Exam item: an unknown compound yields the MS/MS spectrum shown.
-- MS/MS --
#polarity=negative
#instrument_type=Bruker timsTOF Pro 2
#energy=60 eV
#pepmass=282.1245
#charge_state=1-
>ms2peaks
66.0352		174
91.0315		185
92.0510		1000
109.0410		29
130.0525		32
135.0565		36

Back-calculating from [M-H]-, 282.1245 + 1.0073 yields a neutral mass of 283.1318 Da.
Formula: C16H17N3O2, -1.1 ppm, RDBE 10 (one of 22 candidates at 10 ppm).
How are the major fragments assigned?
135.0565 C7H7N2O-, loss of C9H9NO
130.0525 C8H6N2-, loss of C8H10NO2
92.0510 C6H6N-, loss of C10H10N2O2
91.0315 C5H3N2-, loss of C11H13NO2
66.0352 C4H4N-, loss of C12H12N2O2
Interpreted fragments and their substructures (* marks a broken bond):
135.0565 *CC(*)NC(=O)c1ccc[nH]1
92.0510 *N(*)c1ccccc1
66.0352 *c1ccc[nH]1
It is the C16H17N3O2 compound drawn as CC1CC(NC(=O)c2ccc[nH]2)C(=O)N1c1ccccc1.
